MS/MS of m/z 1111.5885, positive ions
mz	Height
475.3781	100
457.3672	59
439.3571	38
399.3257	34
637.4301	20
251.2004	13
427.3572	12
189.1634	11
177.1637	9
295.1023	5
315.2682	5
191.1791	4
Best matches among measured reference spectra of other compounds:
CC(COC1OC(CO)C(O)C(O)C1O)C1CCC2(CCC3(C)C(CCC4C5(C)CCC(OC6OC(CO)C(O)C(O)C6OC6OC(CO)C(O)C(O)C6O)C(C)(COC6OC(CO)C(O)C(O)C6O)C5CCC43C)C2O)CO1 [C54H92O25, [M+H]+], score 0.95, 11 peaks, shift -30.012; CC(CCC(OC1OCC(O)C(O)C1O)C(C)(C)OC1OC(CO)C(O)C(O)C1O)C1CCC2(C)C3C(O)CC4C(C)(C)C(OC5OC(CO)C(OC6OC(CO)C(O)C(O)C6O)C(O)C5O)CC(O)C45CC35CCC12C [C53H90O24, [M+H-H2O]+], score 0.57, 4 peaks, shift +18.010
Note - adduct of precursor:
[M+H]+
Formula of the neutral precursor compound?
C53H90O24
Annotate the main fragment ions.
295.1023 C11H19O9+
What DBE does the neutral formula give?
9
Superclass/class:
Lipids and lipid-like molecules / Prenol lipids
State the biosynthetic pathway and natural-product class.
Terpenoids > Triterpenoids > Oleanane triterpenoids
Translate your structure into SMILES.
CC(COC1OC(CO)C(O)C(O)C1O)C1CCC2(CCC3(C)C(CCC4C5(C)CCC(OC6OC(CO)C(O)C(O)C6OC6OCC(O)C(O)C6O)C(C)(COC6OC(CO)C(O)C(O)C6O)C5CCC43C)C2O)CO1
Identified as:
Hosenkoside M
MS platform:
Orbitrap ID-X
Which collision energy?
NCE 15
